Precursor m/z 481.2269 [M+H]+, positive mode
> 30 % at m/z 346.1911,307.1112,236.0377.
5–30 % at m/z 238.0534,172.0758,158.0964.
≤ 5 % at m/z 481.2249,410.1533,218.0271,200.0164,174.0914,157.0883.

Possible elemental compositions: C26H32N4O3S (+0.2 ppm), C21H39Cl2N4O2P (+1.8 ppm), C27H25FN8 (+2.1 ppm), C22H38Cl2F4O2 (+2.3 ppm), C27H33N2O4P (+3.8 ppm); 117 CHNOPSFCl formulas within 5 ppm. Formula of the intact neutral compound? C26H32N4O3S. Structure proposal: Cc1ccc2[nH]cc(CCNC(=O)c3ccc(N4CCCC4)c(S(=O)(=O)N4CCCC4)c3)c2c1. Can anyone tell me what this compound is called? N-[2-(5-METHYL-1H-INDOL-3-YL)ETHYL]-4-(PYRROLIDIN-1-YL)-3-(PYRROLIDINE-1-SULFONYL)BENZAMIDE. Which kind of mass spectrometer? Orbitrap ID-X. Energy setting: NCE 30.
